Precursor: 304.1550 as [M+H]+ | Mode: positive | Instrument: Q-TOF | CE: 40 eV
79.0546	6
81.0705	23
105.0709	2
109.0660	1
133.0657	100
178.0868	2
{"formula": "C17H21NO4", "precursor_ion": "C17H22NO4+", "fragments": "133.0657 C9H9O+, 81.0705 C6H9+, 79.0546 C6H7+", "smiles": "O=C(Cc1ccc2c(c1)CCO2)NC1CCC(C(=O)O)CC1"}
